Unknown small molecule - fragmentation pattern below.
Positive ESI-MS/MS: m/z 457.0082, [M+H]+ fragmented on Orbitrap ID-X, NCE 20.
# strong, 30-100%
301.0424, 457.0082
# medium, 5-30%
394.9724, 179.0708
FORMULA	C17H15BrClFN4O3
SMILES	Cn1cnc2c(F)c(Nc3ccc(Br)cc3Cl)c(C(=O)NOCCO)cc21
NAME	Selumetinib
